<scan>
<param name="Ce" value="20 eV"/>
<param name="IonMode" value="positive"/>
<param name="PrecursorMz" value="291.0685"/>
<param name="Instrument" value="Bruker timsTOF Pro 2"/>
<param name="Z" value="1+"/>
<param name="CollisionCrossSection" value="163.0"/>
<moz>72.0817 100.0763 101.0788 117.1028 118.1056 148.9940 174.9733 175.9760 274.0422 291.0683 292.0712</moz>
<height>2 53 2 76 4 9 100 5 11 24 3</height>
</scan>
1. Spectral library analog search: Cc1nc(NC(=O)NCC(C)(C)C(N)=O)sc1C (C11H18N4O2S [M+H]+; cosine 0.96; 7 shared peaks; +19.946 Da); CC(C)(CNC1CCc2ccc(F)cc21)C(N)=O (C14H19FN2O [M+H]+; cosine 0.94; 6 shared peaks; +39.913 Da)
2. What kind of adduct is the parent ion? [M+H]+
3. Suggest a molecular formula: C10H15ClN4O2S
4. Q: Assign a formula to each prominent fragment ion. 174.9733 C5H4ClN2OS+; 117.1028 C5H13N2O+; 100.0763 C5H10NO+
5. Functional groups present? amide, urea, aryl chloride
6. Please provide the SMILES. Cc1nsc(NC(=O)NCC(C)(C)C(N)=O)c1Cl
7. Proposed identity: 3-{[(4-chloro-3-methyl-1,2-thiazol-5-yl)carbamoyl]amino}-2,2-dimethylpropanamide
